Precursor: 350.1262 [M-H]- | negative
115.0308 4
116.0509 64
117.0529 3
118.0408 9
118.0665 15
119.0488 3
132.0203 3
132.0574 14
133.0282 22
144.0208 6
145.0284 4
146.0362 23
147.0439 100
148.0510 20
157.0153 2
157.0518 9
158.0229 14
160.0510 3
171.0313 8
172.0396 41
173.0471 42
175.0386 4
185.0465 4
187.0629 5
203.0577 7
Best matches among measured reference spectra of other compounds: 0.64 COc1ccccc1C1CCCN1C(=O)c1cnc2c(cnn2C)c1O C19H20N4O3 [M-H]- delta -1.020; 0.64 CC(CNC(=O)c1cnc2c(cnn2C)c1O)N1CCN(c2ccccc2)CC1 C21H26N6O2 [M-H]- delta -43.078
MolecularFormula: C18H17N5O3
MS2 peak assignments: 173.0471 C8H5N4O-; 172.0396 C10H6NO2-; 116.0509 C8H6N-
Rings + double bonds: 13
Please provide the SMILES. Cn1ncc2c(O)c(C(=O)NCC(=O)N3CCc4ccccc43)cnc21
Which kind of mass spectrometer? Bruker timsTOF Pro 2
CE: 60 eV
CCS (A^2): 186.5
